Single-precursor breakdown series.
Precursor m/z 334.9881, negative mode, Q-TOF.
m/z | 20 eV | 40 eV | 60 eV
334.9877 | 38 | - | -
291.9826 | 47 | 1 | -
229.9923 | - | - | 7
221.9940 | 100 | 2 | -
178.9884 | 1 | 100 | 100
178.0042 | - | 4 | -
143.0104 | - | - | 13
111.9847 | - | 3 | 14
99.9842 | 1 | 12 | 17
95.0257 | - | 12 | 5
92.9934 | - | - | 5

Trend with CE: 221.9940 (C8H4ClF3NO-) dominant early, 178.9884 (C7H3ClF3-) dominant late.
1. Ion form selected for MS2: [M-H]-
2. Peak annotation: 221.9940 C8H4ClF3NO-, 178.9884 C7H3ClF3-, 111.9847 C4H2NOS-
3. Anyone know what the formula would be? C12H8ClF3N2O2S
4. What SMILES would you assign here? O=C(NCc1csc(=O)[nH]1)c1ccc(Cl)cc1C(F)(F)F
